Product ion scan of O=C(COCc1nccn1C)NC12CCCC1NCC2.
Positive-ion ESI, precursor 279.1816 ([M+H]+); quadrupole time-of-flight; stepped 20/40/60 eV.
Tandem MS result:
moz = [93.070, 95.061, 97.076, 110.096, 111.056, 122.096, 153.067, 165.102, 169.133, 183.113, 197.129, 279.182]
intensity = [26, 1000, 59, 68, 46, 29, 145, 22, 20, 160, 91, 809]
assignment = ["C7H9+", "C5H7N2+", "C5H9N2+", "C7H12N+", "C5H7N2O+", "C8H12N+", "C7H9N2O2+", "C9H13N2O+", "C9H17N2O+", "C9H15N2O2+", "C10H17N2O2+", "C14H23N4O2+"]
